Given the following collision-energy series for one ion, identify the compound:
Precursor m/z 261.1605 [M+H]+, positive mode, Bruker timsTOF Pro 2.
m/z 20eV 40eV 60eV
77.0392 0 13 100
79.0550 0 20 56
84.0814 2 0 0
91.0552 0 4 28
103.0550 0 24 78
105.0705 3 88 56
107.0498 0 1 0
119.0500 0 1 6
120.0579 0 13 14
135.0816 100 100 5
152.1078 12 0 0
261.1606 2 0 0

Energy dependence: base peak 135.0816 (C9H11O+) at low CE -> 77.0392 (C6H5+) at high CE.
Formula: C15H20N2O2
Smiles: C#CC(CC)NC(=O)NCCc1ccccc1OC
Name: 1-[2-(2-methoxyphenyl)ethyl]-3-(pent-1-yn-3-yl)urea
